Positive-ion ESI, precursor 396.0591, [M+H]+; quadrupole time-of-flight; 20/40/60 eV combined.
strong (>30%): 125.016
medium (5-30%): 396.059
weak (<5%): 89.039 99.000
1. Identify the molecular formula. C17H15ClFN3O3S
2. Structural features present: methoxy, sulfonamide, benzene ring, pyrazole, aryl fluoride, aryl chloride
3. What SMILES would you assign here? COc1cc(S(=O)(=O)Nc2ccnn2Cc2ccc(Cl)cc2)ccc1F
4. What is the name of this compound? N-{1-[(4-chlorophenyl)methyl]-1H-pyrazol-5-yl}-4-fluoro-3-methoxybenzene-1-sulfonamide
